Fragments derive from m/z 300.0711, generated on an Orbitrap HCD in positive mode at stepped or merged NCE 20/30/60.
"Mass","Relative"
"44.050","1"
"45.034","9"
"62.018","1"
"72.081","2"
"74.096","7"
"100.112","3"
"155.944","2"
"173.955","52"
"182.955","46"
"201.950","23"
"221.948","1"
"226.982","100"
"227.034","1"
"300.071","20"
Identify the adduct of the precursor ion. [M+H]+. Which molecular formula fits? C12H18BrN3O. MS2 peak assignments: 226.982 C8H8BrN2O+, 182.955 C6H4BrN2+, 100.112 C6H14N+, 74.096 C4H12N+. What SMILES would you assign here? CCN(CC)CCNC(=O)c1ccc(Br)cn1. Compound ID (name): 5-bromo-N-(2-(diethylamino)ethyl)picolinamide.
